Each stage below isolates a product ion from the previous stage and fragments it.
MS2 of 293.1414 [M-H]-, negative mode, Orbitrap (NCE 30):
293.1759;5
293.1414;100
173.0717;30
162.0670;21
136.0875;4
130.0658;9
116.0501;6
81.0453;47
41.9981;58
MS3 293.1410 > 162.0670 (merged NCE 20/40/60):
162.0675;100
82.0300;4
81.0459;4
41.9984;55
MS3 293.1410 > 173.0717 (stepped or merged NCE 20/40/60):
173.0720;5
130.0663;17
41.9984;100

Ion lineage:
C17H17N4O- -(C9H9N)-> C8H8N3O-
C17H17N4O- -(C7H8N2)-> C10H9N2O-
Question: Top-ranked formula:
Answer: C17H18N4O
Question: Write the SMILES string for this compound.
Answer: c1cccc2ccn(CC(=O)NC3CCn4ccnc4C3)c12
